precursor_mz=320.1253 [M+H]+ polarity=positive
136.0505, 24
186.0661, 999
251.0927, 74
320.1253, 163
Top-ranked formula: C16H13N7O. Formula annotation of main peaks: 251.0927 C14H11N4O+, 186.0661 C10H8N3O+. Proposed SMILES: C(c1ccc(C(=O)Nc2ccnc3ccnn23)cc1)n1cncn1. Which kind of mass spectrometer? Orbitrap ID-X. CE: NCE 20%.
